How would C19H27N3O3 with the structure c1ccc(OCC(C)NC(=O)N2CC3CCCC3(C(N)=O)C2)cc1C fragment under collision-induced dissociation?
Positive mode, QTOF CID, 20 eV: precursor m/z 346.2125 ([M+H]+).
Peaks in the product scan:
Mid (5 to 30%) | 110.097 [C7H12N+], 138.092 [C8H12NO+], 153.103 [C8H13N2O+], 181.098 [C9H13N2O2+], 238.156 [C12H20N3O2+], 329.186 [C19H25N2O3+]
High (over 30%) | 155.119 [C8H15N2O+], 221.129 [C12H17N2O2+], 346.213 [C19H28N3O3+]
CCS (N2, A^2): 186.2
